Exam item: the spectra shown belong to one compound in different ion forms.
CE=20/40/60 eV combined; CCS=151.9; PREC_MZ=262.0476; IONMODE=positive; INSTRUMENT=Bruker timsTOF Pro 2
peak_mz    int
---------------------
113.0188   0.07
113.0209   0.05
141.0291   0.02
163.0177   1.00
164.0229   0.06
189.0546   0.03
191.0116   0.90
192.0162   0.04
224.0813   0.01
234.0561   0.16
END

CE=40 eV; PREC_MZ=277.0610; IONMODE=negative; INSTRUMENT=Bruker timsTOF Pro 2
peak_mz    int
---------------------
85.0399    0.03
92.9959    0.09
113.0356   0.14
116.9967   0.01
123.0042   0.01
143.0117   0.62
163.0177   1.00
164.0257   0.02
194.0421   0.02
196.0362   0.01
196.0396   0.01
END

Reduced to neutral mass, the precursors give 278.0669 from 262.0476 as [M+H-NH3]+; 278.0683 from 277.0610 as [M-H]-.
Formula: C11H10F4N2O2
Fragments: from the [M-H]- precursor, 163.0177 C7H3F4-, 143.0117 C7H2F3-, 113.0356 C4H5N2O2-
Smiles: CC(NC(=O)c1cc(F)cc(C(F)(F)F)c1)C(N)=O
